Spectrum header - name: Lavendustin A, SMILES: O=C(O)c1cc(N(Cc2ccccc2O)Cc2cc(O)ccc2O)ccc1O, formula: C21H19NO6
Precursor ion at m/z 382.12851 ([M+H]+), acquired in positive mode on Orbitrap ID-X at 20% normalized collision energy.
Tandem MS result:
large (> 30 %) | 107.04916 123.04408 260.09195
medium (5–30 %) | 154.04997 166.05005 242.08101 258.07648 276.08697
small (≤ 5 %) | 229.08653 382.12851
